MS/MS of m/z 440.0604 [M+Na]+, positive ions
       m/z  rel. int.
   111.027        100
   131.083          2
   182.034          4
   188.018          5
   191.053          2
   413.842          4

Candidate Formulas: C12H18ClF6N3O2S (-0.2 ppm), C11H19ClF2N7O2PS (-0.8 ppm), C20H19NO5S2 (+1.7 ppm), C13H19ClF6NO3P (+4.0 ppm), C20H11F4N3O3 (-5.9 ppm); 248 CHNOPSFCl formulas within 10 ppm
Formula: C20H19NO5S2
Precursor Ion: C20H19NNaO5S2+
Smiles: Cc1ccsc1CN(C(=O)c1cc2ccccc2oc1=O)C1CCS(=O)(=O)C1
Instrument: Bruker timsTOF Pro 2
Collision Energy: 60 eV
Ccs: 269.6
